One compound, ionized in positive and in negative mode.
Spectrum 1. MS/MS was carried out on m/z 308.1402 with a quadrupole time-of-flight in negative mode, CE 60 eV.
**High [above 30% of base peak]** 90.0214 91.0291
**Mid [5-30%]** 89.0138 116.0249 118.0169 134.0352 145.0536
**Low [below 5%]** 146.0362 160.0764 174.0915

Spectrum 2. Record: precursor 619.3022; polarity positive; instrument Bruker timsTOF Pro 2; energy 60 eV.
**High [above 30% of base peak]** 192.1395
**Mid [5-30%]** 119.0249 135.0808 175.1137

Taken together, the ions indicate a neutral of 309.1475 from 308.1402 as [M-H]-, 309.1475 from 619.3022 as [2M+H]+.
What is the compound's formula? C18H19N3O2. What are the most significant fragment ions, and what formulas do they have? from the [2M+H]+ precursor, 192.1395 C12H18NO+; 175.1137 C12H15O+; 135.0808 C9H11O+; 119.0249 C6H3N2O+. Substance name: 5-(8-methoxy-1-methyl-2,3,4,5-tetrahydro-1H-3-benzazepine-3-carbonyl)-1H-pyrrole-3-carbonitrile. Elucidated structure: COc1ccc2c(c1)C(C)CN(C(=O)c1cc(C#N)c[nH]1)CC2.
